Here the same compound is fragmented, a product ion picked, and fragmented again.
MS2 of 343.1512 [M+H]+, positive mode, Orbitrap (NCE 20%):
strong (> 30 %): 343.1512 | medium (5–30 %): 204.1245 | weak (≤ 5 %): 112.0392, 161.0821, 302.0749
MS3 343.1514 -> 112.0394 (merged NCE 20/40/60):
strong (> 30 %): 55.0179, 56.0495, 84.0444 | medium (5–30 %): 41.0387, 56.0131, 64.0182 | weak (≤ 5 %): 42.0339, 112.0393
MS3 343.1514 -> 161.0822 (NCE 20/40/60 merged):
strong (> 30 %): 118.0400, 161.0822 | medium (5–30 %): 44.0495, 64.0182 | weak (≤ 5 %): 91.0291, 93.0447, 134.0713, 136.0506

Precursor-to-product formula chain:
C16H19N6O3+ -(C11H13N5O)-> C5H6NO2+
C16H19N6O3+ -(C8H10N2O3)-> C8H9N4+
- From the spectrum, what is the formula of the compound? C16H18N6O3
- SMILES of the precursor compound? O=C(CN1C(=O)CCC1=O)N1CCN(c2ncnc3[nH]ccc23)CC1
